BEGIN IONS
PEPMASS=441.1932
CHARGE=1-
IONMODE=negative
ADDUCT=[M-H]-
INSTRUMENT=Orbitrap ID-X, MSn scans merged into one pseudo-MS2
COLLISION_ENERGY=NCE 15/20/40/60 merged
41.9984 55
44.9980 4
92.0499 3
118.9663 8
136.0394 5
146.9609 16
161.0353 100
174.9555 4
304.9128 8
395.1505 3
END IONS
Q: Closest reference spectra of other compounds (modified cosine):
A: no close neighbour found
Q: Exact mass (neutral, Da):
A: 442.2005
Q: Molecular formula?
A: C26H26N4O3
Q: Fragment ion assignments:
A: 395.1505 C24H19N4O2-; 161.0353 C8H5N2O2-; 92.0499 C6H6N-; 44.9980 CHO2-; 41.9984 CNO-
Q: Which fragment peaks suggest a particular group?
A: 41.9984 = cyanate
Q: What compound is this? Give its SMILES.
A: CCOC(=O)c1ccccc1NC(=O)NCC(c1cccnc1)c1cn(C)c2ccccc12
Q: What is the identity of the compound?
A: ETHYL 2-({[2-(1-METHYL-1H-INDOL-3-YL)-2-(PYRIDIN-3-YL)ETHYL]CARBAMOYL}AMINO)BENZOATE
